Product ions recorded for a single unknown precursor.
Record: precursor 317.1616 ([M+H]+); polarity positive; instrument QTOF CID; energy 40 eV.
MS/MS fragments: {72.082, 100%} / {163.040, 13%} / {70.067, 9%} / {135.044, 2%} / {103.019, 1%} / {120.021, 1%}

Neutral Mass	316.1535
Precursor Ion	C16H21N4O3+
Fragments	163.040 C9H7O3+; 72.082 C4H10N+; 70.067 C4H8N+
Formula	C16H20N4O3
Rdbe	9
Groups	ester, amide, methoxy, tertiary amine, benzene ring, pyrazole
Smiles	COC(=O)c1ccc(C(=O)Nc2cnn(CCN(C)C)c2)cc1
Name	methyl 4-({1-[2-(dimethylamino)ethyl]-1H-pyrazol-4-yl}carbamoyl)benzoate
